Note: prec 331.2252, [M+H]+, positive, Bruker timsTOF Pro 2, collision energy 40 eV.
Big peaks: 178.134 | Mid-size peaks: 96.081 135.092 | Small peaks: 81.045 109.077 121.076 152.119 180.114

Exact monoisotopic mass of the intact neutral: 330.2168. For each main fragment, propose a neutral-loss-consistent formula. 178.134 C10H16N3+; 135.092 C8H11N2+; 96.081 C6H10N+. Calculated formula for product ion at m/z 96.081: C6H10N+. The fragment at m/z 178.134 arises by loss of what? C7H11N3O. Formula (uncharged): C17H26N6O. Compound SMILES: Cc1nn(C)c(C)c1NC(=O)C(C)N1CCCC(c2ccn[nH]2)C1.
